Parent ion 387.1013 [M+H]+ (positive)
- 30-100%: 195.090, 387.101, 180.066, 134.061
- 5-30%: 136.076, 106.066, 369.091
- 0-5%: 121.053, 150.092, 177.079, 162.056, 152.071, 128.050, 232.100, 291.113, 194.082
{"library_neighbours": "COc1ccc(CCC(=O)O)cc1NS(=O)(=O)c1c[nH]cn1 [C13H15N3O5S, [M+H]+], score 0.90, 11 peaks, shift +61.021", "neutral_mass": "386.0936", "candidate_formulas": "C19H18N2O5S (+1.0 ppm), C10H18ClF2N8O2P (-1.7 ppm), C15H11F5N6O (+6.7 ppm); 181 CHNOPSFCl formulas within 10 ppm", "formula": "C19H18N2O5S", "precursor_ion": "C19H19N2O5S+", "fragments": "180.066 C9H10NO3+; 136.076 C8H10NO+; 134.061 C8H8NO+", "smiles": "COc1ccc(CCC(=O)O)cc1NS(=O)(=O)c1cccc2cccnc12", "instrument": "Bruker timsTOF Pro 2", "collision_energy": "20/40/60 eV combined", "ccs": "173.7"}
